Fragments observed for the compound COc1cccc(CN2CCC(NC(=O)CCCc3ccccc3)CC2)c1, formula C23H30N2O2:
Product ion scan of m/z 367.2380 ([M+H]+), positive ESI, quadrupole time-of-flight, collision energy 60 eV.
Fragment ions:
129.070 2 C10H9+
121.065 100 C8H9O+
106.042 6 C7H6O+
91.055 57 C7H7+
82.065 3 C5H8N+
78.046 8 C6H6+
77.039 14 C6H5+
65.039 3 C5H5+
CCS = 187.8
